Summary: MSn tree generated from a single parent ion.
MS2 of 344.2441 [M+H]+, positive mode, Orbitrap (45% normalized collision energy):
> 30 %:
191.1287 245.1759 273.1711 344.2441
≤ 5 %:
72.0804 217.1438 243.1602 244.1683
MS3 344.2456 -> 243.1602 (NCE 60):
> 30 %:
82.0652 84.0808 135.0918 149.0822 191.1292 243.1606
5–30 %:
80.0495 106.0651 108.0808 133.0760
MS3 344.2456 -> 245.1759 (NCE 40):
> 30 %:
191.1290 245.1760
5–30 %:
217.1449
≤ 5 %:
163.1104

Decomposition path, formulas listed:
C19H30N5O+ -(C5H11NO)-> C14H19N4+
C19H30N5O+ -(C5H9NO)-> C14H21N4+
1. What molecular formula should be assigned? C19H29N5O
2. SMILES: O=C(C1CCN(c2cc(N3CCCCC3)ncn2)CC1)N1CCCC1
